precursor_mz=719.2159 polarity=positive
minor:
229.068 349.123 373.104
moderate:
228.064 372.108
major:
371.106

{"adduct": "[2M+Na]+", "neutral_mass": "348.1144", "formula": "C17H20N2O4S", "groups": "carboxylic acid, amide, lactam, thioether, benzene ring", "smiles": "CN1C(=O)CC(C(=O)NC2(C(=O)O)CCSCC2)c2ccccc21", "name": "4-(1-methyl-2-oxo-1,2,3,4-tetrahydroquinoline-4-amido)thiane-4-carboxylic acid", "instrument": "Bruker timsTOF Pro 2", "collision_energy": "40 eV", "ccs": "253.6"}
